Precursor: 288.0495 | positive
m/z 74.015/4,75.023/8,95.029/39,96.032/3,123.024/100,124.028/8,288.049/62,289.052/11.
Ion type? [M+H-NH3]+
What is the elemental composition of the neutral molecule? C15H13FN2O2S
For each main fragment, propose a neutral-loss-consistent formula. 123.024 C7H4FO+, 95.029 C6H4F+, 75.023 C6H3+
Compound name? 2-(2-fluorobenzamido)-4H,5H,6H-cyclopenta[b]thiophene-3-carboxamide
Tentative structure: C(N)(=O)c1c(NC(=O)c2ccccc2F)sc2c1CCC2
Which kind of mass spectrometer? Bruker timsTOF Pro 2
Collision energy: stepped 20/40/60 eV
Collision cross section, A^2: 158.2
